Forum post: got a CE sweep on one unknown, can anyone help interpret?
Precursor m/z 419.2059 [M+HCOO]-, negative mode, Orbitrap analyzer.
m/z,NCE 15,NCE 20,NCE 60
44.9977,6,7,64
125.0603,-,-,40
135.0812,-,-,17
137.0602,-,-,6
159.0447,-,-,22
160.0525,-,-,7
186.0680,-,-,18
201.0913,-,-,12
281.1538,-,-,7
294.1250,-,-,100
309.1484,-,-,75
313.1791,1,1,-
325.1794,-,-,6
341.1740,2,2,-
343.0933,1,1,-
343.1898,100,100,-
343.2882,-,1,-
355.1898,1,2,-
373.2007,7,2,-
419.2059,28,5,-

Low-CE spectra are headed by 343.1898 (C21H27O4-); high-CE spectra are headed by 294.1250 (C19H18O3-).
FRAGMENTS: 343.1898 C21H27O4-, 309.1484 C20H21O3-, 294.1250 C19H18O3-, 201.0913 C13H13O2-, 186.0680 C12H10O2-, 159.0447 C10H7O2-, 135.0812 C9H11O-, 125.0603 C7H9O2-
FORMULA: C22H30O5
NAME: methylprednisolone
SMILES: CC1CC2C(C(O)CC3(C)C2CCC3(O)C(=O)CO)C2(C)C=CC(=O)C=C12
